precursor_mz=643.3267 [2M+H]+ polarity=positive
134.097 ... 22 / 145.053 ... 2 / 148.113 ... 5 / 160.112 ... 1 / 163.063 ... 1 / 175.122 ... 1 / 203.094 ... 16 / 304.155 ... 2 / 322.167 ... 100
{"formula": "C18H19N5O", "fragments": "322.167 C18H20N5O+, 203.094 C10H11N4O+, 148.113 C10H14N+, 134.097 C9H12N+", "groups": "amide; aniline nitrogen; benzene ring; imidazole", "name": "4-{imidazo[1,2-a]pyrazine-8-carbonyl}-1,3-dimethyl-2,3,4,5-tetrahydro-1H-1,4-benzodiazepine", "smiles": "c1ccc2c(c1)CN(C(=O)c1nccn3ccnc13)C(C)CN2C", "instrument": "Bruker timsTOF Pro 2", "collision_energy": "20/40/60 eV combined", "ccs": "233.4"}
